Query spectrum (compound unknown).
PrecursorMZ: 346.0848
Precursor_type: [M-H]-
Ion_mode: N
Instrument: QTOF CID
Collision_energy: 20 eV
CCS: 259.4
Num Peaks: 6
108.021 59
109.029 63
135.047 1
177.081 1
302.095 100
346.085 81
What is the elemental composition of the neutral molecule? C18H18ClNO4
Count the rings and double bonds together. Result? 10
Annotated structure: Clc1cccc(C(=O)O)c1CN(C)CC1COc2ccccc2O1
